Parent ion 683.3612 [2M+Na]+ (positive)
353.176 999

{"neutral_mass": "330.1856", "formula": "C18H23FN4O", "instrument": "Bruker timsTOF Pro 2", "collision_energy": "20 eV", "ccs": "252.1"}
